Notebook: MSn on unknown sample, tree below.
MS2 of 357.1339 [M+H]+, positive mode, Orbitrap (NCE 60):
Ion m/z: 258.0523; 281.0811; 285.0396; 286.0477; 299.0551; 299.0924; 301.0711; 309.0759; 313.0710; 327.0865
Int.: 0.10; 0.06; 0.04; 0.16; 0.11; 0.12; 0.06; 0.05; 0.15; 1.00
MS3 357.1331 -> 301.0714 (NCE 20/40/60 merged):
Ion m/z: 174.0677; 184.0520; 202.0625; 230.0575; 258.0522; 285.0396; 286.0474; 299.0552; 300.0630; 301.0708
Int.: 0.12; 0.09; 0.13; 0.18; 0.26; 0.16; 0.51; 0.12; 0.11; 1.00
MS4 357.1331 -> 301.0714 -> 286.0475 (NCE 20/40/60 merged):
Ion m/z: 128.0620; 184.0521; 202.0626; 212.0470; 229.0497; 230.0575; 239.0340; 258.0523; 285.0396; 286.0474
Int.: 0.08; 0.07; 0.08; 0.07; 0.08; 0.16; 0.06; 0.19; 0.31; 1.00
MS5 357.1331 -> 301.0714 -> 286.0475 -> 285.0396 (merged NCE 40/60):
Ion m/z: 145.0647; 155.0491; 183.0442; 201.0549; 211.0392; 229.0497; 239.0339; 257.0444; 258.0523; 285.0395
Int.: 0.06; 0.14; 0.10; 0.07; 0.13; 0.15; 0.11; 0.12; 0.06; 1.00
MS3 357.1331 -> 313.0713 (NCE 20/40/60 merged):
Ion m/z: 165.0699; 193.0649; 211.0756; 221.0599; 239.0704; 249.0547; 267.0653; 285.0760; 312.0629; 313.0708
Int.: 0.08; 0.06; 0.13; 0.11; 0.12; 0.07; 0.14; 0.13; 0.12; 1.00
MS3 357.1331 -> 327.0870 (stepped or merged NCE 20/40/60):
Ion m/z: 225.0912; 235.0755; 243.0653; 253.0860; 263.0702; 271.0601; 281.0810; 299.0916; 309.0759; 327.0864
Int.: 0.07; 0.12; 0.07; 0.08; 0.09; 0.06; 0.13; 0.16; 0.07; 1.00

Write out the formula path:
C20H21O6+ -(C4H8)-> C16H13O6+ -(CH3)-> C15H10O6+ -(H)-> C15H9O6+
C20H21O6+ -(C3H8)-> C17H13O6+
C20H21O6+ -(C2H6)-> C18H15O6+
Formula	C20H20O6
Smiles	COC1=C(O)c2c(O)c3c(c4c(C)cc(O)c(c24)C1=O)OC(C)C3(C)C
Name	(+/-)-Deoxyherqueinone
